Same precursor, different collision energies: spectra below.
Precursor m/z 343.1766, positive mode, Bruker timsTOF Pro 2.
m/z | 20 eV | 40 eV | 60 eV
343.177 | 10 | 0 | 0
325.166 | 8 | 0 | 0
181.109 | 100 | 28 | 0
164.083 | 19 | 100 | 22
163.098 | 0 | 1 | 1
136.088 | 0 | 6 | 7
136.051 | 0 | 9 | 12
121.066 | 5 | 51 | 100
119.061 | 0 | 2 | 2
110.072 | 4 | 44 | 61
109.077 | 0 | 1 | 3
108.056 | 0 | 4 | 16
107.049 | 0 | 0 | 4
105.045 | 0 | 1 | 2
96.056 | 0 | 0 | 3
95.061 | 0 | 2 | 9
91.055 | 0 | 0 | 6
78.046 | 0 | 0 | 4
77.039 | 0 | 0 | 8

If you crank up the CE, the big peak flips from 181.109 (C8H13N4O+) to 121.066 (C8H9O+).
ADDUCT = [M+H]+
FORMULA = C18H22N4O3
SMILES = COc1ccc(CCC(=O)NC2CCN(c3cnn(C)c3)C2=O)cc1
